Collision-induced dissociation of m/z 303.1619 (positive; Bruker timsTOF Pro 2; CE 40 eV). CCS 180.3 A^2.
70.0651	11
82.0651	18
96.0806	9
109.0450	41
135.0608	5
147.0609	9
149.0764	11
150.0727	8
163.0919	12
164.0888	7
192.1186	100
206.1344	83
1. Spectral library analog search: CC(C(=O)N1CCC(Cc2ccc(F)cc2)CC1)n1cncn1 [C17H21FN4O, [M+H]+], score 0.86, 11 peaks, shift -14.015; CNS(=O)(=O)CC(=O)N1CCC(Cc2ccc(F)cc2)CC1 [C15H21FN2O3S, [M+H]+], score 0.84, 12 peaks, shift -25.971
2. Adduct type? [M+H]+
3. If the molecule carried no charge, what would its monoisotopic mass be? 302.1543
4. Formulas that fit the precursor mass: C16H19FN4O (+1.1 ppm), C19H18N4 (+4.9 ppm), C11H22N6O2S (+7.0 ppm); 24 CHNOPSFCl formulas within 10 ppm
5. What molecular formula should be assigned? C16H19FN4O
6. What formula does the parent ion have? C16H20FN4O+
7. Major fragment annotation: 206.1344 C13H17FN+; 192.1186 C12H15FN+; 163.0919 C11H12F+; 149.0764 C10H10F+; 109.0450 C7H6F+; 96.0806 C6H10N+; 82.0651 C5H8N+; 70.0651 C4H8N+
8. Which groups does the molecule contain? amide, benzene ring, piperidine, aryl fluoride
9. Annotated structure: O=C(Cn1cncn1)N1CCC(Cc2ccc(F)cc2)CC1
